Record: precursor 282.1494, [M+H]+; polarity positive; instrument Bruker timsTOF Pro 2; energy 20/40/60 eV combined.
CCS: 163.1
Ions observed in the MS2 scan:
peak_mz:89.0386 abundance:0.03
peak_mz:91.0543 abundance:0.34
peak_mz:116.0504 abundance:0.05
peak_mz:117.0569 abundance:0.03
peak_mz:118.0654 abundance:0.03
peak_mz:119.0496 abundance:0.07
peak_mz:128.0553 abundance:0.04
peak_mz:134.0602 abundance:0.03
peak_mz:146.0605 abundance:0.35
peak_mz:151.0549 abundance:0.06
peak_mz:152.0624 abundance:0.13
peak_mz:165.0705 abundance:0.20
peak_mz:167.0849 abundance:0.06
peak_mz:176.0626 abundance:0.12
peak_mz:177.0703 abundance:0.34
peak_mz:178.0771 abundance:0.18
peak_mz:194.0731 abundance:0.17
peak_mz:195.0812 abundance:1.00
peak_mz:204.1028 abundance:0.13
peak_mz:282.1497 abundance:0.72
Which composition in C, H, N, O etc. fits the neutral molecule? C18H19NO2
Write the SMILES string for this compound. O=C(c1ccccc1Cc1ccccc1)N1CC(CO)C1
Identity: [1-(2-benzylbenzoyl)azetidin-3-yl]methanol
